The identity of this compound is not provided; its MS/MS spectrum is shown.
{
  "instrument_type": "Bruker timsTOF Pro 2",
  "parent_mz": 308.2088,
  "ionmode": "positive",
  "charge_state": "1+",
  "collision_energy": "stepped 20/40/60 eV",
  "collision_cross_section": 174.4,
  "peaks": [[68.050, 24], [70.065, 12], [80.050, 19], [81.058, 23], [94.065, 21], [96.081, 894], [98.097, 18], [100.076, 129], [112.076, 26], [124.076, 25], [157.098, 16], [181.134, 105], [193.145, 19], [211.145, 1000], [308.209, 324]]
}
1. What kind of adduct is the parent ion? [M+H]+
2. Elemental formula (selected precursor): C15H26N5O2+
3. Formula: C15H25N5O2
4. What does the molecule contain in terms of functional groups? amide, tertiary amine, piperidine, morpholine
5. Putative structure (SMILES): Cc1nc(C)n(C2CCCN(CC(=O)N3CCOCC3)C2)n1
